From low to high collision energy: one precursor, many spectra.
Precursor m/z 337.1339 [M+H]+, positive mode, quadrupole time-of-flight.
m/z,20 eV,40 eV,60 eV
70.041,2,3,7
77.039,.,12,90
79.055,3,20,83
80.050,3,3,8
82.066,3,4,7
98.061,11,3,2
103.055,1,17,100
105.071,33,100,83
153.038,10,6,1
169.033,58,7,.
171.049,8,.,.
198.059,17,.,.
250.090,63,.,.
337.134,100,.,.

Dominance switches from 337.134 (C15H21N4O3S+) to 103.055 (C8H7+) across the collision energy range.
{"formula": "C15H20N4O3S", "smiles": "CCc1cccc(S(=O)(=O)N2CCC(O)(Cn3ccnn3)C2)c1"}
